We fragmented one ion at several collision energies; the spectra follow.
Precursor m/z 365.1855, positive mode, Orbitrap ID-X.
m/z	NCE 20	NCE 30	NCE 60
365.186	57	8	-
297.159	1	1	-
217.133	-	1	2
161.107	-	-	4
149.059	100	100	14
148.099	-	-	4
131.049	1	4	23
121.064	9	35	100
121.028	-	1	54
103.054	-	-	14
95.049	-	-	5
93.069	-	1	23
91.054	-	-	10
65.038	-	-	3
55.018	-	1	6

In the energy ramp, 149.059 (C9H9O2+) starts as the base peak and 121.064 (C8H9O+) ends as it.
adduct: [M+H]+
formula: C22H24N2O3
smiles: c1c(NC(=O)c2ccccc2OCC)ccc2c1CCCN2C(=O)C1CC1
